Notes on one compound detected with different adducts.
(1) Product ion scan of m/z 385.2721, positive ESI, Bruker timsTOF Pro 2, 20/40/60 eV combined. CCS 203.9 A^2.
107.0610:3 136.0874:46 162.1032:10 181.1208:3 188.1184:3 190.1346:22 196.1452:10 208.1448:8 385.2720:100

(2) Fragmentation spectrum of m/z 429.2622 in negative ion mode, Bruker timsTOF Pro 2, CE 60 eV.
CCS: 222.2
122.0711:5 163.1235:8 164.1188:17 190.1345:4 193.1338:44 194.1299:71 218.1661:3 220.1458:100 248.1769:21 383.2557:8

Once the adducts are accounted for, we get 384.2648 from 385.2721 as [M+H]+, 384.2640 from 429.2622 as [M+HCOO]-.
- Suggest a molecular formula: C21H32N6O
- Which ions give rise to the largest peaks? from the [M+H]+ precursor, 208.1448 C11H18N3O+, 196.1452 C10H18N3O+, 190.1346 C11H16N3+, 162.1032 C9H12N3+, 136.0874 C7H10N3+
- Output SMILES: CCc1cc(N2CCC(Nc3cc(COC)nc(C(C)(C)C)n3)CC2)ncn1
